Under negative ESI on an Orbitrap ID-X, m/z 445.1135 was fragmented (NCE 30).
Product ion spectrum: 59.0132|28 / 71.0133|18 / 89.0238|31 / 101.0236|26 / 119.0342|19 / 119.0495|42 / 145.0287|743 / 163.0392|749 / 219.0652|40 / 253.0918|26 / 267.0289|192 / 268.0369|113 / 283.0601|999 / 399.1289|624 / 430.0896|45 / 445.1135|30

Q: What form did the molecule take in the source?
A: [M-H]-
Q: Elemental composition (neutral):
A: C22H22O10
Q: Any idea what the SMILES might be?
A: COc1c(OC2OC(CO)C(O)C(O)C2O)cc2oc(-c3ccccc3)cc(=O)c2c1O
Q: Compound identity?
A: Oroxylin 7-O-glucoside
